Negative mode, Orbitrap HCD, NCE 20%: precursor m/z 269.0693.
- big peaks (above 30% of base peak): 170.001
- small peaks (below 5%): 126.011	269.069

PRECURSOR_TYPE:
[M-H]-
Neutral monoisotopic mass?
270.0771
Formulas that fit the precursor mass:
C7H16Cl2N6O (+1.2 ppm), C10H17ClF2N2S (-1.2 ppm), C12H15ClN2O3 (-2.0 ppm), C7H12F2N4O5 (-3.7 ppm); 13 CHNOPSFCl formulas within 5 ppm
Formula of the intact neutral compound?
C12H15ClN2O3
Peak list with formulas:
170.001 C7H5ClNO2-
2D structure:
CC(C)(C)NC(=O)Nc1cc(C(=O)O)ccc1Cl
What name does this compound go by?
3-[(tert-butylcarbamoyl)amino]-4-chlorobenzoic acid
